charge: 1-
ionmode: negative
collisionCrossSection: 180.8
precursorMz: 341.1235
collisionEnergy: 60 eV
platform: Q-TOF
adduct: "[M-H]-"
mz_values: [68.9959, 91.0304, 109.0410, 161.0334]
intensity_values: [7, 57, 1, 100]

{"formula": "C15H17F3N4O2", "smiles": "Cc1noc(C2CC(O)C(CNc3cccc(C(F)(F)F)n3)C2)n1"}
